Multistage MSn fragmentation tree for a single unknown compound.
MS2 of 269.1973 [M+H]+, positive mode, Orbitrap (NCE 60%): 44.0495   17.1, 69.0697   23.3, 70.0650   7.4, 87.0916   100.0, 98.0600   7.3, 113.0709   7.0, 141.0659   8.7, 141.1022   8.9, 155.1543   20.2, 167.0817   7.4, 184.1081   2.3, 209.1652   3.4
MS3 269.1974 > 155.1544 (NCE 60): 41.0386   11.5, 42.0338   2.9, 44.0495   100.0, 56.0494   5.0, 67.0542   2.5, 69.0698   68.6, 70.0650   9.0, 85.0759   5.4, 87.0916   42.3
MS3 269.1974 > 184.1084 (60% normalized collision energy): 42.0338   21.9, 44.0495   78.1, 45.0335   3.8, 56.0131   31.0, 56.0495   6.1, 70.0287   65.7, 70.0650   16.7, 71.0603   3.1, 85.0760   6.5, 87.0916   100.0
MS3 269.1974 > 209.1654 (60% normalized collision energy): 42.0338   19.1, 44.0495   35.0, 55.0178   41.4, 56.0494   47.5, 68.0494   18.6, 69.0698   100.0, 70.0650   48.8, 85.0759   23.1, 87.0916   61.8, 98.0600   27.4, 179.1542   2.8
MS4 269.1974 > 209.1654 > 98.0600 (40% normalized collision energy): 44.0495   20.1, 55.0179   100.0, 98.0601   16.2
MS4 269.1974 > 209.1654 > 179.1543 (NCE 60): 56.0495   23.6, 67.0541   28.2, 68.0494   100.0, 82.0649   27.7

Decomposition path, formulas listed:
C13H25N4O2+ -(C4H6N2O2)-> C9H19N2+
C13H25N4O2+ -(C5H11N)-> C8H14N3O2+
C13H25N4O2+ -(CH4N2O)-> C12H21N2O+ -(C7H13N)-> C5H8NO+
C13H25N4O2+ -(CH4N2O)-> C12H21N2O+ -(CH2O)-> C11H19N2+
formula: C13H24N4O2
smiles: N(CCC(=O)N1CCN(C2CCCC2)CC1)C(N)=O
